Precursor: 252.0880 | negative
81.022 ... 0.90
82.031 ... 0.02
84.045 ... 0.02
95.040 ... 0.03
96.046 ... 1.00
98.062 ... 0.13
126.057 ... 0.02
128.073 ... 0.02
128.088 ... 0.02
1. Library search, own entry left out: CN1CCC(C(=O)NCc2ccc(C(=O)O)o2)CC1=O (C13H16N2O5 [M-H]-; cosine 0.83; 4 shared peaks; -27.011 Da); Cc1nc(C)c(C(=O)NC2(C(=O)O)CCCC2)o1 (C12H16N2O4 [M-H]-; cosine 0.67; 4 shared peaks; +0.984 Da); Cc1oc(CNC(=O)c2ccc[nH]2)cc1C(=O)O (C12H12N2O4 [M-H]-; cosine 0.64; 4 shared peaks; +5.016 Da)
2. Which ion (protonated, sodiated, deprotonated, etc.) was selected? [M-H]-
3. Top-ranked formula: C12H15NO5
4. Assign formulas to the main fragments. 98.062 C5H8NO-, 96.046 C5H6NO-, 81.022 C4H3NO-
5. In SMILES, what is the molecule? O=C(CC1CCOC1)NCc1ccc(C(=O)O)o1
6. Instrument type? Bruker timsTOF Pro 2
7. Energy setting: 60 eV
8. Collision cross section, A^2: 163.4
